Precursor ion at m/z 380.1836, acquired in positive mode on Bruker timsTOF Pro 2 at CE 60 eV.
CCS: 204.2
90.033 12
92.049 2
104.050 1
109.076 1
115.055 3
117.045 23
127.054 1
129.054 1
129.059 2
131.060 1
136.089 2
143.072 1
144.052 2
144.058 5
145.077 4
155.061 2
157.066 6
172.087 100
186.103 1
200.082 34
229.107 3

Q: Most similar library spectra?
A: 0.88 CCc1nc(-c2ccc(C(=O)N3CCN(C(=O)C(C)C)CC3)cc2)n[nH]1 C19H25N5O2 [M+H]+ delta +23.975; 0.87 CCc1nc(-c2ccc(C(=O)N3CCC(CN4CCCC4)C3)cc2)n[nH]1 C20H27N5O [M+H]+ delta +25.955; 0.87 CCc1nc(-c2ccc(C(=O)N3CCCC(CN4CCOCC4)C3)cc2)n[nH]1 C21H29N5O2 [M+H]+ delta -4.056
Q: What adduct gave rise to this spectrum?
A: [M+H]+
Q: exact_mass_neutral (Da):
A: 379.1757
Q: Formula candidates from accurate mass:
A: C19H21N7O2 (+1.7 ppm), C11H25N9O4S (+3.4 ppm), C18H25N3O6 (+5.2 ppm); 73 CHNOPSFCl formulas within 10 ppm
Q: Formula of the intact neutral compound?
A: C19H21N7O2
Q: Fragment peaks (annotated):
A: 200.082 C11H10N3O+; 172.087 C10H10N3+; 145.077 C9H9N2+; 144.058 C8H6N3+; 117.045 C7H5N2+; 90.033 C6H4N+
Q: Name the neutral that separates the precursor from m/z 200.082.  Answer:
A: C8H12N4O
Q: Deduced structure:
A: CCc1nc(-c2ccc(C(=O)N3CCc4c(cnn4C)C3C(N)=O)cc2)n[nH]1
